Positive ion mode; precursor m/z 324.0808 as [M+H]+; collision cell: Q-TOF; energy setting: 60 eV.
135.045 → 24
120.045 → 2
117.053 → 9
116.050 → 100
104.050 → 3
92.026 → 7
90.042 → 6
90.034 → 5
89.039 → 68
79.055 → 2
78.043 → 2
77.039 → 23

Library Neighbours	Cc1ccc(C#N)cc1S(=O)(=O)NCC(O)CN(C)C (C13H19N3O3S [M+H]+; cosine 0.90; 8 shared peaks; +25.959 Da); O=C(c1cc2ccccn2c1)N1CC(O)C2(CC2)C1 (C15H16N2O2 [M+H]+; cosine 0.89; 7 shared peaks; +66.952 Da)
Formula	C17H13N3O2S
Diagnostic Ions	77.039 = phenyl
Smiles	COc1ccccc1-c1nnc(SCc2ccccc2C#N)o1
Name	2-({[5-(2-methoxyphenyl)-1,3,4-oxadiazol-2-yl]sulfanyl}methyl)benzonitrile
